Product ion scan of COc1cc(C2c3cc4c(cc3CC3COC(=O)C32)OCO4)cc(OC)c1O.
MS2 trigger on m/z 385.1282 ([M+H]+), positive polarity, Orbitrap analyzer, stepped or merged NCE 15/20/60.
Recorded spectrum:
big peaks (30-100%): 129.069 [C10H9+] 231.065 [C13H11O4+]. mid-size peaks (5-30%): 128.062 [C10H8+] 157.064 [C11H9O+] 173.060 [C11H9O2+] 185.059 [C12H9O2+] 187.075 [C12H11O2+]. small peaks (0-5%): 115.054 [C9H7+] 143.049 [C10H7O+] 385.127 [C21H21O7+].
